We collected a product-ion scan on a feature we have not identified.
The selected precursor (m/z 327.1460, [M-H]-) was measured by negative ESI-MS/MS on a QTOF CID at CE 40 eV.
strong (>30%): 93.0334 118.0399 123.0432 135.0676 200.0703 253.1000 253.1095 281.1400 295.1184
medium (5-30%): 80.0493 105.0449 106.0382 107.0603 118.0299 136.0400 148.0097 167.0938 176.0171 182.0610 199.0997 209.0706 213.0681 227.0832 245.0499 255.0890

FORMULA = C17H20N4O3
SMILES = C1C(c2c[nH]nn2)C(OC)CN1C(=O)c1ccccc1OC1CC1
